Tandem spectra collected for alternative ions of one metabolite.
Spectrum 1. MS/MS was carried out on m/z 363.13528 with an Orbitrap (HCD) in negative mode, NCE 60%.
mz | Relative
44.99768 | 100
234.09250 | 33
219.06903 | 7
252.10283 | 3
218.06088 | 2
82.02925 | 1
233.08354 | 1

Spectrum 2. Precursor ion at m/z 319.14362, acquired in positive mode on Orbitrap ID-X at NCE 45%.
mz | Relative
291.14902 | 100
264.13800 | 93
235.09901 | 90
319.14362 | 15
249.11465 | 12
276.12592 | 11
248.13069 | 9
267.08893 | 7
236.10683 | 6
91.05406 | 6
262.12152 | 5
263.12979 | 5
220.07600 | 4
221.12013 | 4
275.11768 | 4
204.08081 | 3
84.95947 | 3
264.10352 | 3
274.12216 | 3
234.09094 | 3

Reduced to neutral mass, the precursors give 318.1371 from 363.13528 as [M+HCOO]-, 318.1363 from 319.14362 as [M+H]+.
formula: C20H18N2O2
fragments: from the [M+HCOO]- precursor, 234.09250 C16H12NO-, 219.06903 C15H9NO-
smiles: COc1cccc(-c2cc(C(=O)NC3CC3)c3ccccc3n2)c1
